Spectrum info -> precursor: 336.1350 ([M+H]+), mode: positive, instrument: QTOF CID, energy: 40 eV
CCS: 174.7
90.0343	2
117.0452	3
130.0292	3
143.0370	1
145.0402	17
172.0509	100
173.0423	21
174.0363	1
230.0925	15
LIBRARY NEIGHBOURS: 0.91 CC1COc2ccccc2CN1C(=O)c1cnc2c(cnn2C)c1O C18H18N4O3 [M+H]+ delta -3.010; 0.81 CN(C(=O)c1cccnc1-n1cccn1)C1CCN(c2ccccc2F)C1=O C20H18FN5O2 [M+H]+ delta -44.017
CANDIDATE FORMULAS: C19H17N3O3 (+2.2 ppm), C10H22N7O2PS (-4.8 ppm), C14H15F2N7O (-8.6 ppm); 60 CHNOPSFCl formulas within 10 ppm
FORMULA: C19H17N3O3
FRAGMENTS: 230.0925 C12H12N3O2+, 172.0509 C9H6N3O+, 145.0402 C8H5N2O+, 130.0292 C8H4NO+
SMILES: CC1COc2ccccc2CN1C(=O)c1n[nH]c(=O)c2ccccc12
